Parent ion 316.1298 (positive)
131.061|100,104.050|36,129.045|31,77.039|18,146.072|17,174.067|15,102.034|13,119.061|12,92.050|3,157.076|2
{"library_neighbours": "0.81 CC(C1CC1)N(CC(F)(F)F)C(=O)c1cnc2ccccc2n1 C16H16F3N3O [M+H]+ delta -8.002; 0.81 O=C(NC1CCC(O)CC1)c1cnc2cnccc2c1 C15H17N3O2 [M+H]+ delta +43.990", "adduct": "[M+H]+", "formula": "C16H17N3O4", "fragments": "131.061 C8H7N2+; 129.045 C8H5N2+; 104.050 C7H6N+", "diagnostic_ions": "77.039 = phenyl", "rdbe": "10", "smiles": "O=C(O)CC1(NC(=O)c2cnc3ccccc3n2)CCOCC1", "instrument": "Bruker timsTOF Pro 2", "collision_energy": "60 eV", "ccs": "177.4"}
